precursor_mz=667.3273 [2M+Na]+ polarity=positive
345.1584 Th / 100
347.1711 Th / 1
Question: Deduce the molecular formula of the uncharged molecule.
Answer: C17H23FN2O3
Question: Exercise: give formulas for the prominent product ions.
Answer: 345.1584 C17H23FN2NaO3+
Question: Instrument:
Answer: Bruker timsTOF Pro 2
Question: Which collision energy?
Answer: 20 eV
Question: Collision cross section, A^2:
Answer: 264.4
